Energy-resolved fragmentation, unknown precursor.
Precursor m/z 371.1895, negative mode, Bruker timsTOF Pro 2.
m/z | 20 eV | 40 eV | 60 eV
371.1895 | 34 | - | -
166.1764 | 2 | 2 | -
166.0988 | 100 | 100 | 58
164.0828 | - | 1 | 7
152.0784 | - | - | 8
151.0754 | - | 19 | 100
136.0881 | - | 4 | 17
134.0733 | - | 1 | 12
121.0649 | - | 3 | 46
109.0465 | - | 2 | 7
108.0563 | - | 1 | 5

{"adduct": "[M-H]-", "fragments": "166.0988 C8H12N3O-; 136.0881 C7H10N3-", "formula": "C20H25FN4O2", "name": "2-[(3-fluorophenyl)methyl]-N-[1-methyl-3-(oxolan-2-yl)-1H-pyrazol-5-yl]pyrrolidine-1-carboxamide", "smiles": "Cn1nc(C2CCCO2)cc1NC(=O)N1CCCC1Cc1cccc(F)c1"}
